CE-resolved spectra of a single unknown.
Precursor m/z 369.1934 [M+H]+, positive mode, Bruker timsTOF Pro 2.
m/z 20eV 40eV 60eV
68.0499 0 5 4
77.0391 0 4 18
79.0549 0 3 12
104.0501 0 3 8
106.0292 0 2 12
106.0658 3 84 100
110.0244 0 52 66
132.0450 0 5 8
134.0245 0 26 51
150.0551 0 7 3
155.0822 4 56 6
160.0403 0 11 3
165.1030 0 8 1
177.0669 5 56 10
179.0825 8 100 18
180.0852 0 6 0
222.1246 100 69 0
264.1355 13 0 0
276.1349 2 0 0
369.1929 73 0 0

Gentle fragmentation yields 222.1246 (C11H16N3O2+) as the main ion, while stronger fragmentation makes 106.0658 (C7H8N+) the main ion.
FRAGMENTS: 264.1355 C13H18N3O3+, 222.1246 C11H16N3O2+, 179.0825 C9H11N2O2+, 177.0669 C9H9N2O2+, 160.0403 C9H6NO2+, 155.0822 C7H11N2O2+, 134.0245 C7H4NO2+, 110.0244 C5H4NO2+
FORMULA: C20H24N4O3
SMILES: c1(C2C3CC2N(C(=O)CCNc2ccccc2)C3)ocnc1C(=O)N(C)C
